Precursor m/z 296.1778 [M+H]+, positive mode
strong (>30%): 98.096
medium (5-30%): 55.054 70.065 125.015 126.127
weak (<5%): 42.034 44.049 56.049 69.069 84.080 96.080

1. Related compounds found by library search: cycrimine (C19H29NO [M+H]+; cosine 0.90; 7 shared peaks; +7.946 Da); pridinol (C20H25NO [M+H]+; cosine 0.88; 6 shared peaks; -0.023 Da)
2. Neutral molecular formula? C17H26ClNO
3. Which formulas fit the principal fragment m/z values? 126.127 C8H16N+, 125.015 C7H6Cl+, 98.096 C6H12N+, 70.065 C4H8N+, 55.054 C4H7+
4. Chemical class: Halobenzenes
5. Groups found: tertiary amine, benzene ring, piperidine, aryl chloride
6. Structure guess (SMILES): Clc1ccc(CCCOCCCN2CCCCC2)cc1
7. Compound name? Pitolisant
8. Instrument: Orbitrap ID-X
9. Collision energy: 60% (normalized)
